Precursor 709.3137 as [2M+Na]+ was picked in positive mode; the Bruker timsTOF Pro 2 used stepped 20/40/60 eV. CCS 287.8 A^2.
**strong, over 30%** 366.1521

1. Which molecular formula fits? C15H20F3N5O
